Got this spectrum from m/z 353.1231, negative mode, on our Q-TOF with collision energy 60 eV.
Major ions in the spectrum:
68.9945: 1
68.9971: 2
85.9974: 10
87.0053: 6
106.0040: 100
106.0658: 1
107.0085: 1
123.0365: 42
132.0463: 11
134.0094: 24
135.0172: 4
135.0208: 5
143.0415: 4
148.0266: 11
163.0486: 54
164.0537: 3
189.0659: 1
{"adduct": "[M-H]-", "neutral_mass": "354.1304", "precursor_ion": "C16H16F3N4O2-", "fragments": "163.0486 C6H6F3N2-, 148.0266 C5H3F3N2-, 143.0415 C6H5F2N2-, 134.0094 C4HF3N2-, 123.0365 C6H4FN2-", "formula": "C16H17F3N4O2", "rdbe": "9", "groups": "amide, benzene ring, pyrazole, trifluoromethyl", "smiles": "CCn1cc(C(=O)Nc2cc(C(=O)NC)ccc2C)c(C(F)(F)F)n1"}
